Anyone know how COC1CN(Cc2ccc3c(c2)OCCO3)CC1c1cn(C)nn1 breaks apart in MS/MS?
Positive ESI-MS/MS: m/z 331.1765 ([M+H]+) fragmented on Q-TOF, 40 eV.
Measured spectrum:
mz height
77.039 3
121.065 5
123.045 5
149.060 100
Ion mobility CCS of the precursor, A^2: 180.4
